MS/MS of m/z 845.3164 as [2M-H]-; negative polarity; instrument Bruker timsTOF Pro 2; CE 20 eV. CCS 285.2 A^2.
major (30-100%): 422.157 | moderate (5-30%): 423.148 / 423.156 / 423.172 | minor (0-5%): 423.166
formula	C23H25N3O3S
